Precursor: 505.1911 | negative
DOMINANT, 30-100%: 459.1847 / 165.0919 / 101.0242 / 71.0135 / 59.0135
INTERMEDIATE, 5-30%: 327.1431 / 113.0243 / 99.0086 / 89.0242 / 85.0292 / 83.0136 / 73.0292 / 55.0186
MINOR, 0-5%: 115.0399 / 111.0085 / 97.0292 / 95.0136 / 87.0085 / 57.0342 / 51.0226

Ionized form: [M+HCOO]-
Formula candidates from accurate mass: C21H34ClF4O2P (+1.7 ppm), C19H28N10S2 (-2.4 ppm), C21H32O11 (-3.4 ppm), C31H25FN2O (-4.8 ppm); 111 CHNOPSFCl formulas within 5 ppm
Suggest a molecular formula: C21H32O11
Based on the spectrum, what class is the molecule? Fatty acyl glycosides
Pathway, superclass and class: Shikimates and Phenylpropanoids / Phenylethanoids (C6-C2)
Canonical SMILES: CC(CCc1ccc(O)cc1)OC1OC(COC2OCC(O)(CO)C2O)C(O)C(O)C1O
Note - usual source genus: Betula
Instrument: Orbitrap ID-X
Energy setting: stepped or merged NCE 15/20/60
